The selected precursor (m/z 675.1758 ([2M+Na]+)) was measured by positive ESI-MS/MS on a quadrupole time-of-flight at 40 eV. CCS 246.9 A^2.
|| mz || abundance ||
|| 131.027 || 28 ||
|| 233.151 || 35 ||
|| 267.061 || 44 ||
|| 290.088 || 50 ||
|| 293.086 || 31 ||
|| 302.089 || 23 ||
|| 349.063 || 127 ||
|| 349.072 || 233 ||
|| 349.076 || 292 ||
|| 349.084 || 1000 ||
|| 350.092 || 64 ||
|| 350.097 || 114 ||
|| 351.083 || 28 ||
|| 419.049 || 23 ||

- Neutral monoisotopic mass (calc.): 326.0936
- Formula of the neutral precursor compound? C14H18N2O5S
- What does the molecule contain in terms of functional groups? sulfonamide; carbamate; benzene ring; morpholine
- Connectivity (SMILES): CC1COCCN1S(=O)(=O)c1ccc(N2CCOC2=O)cc1
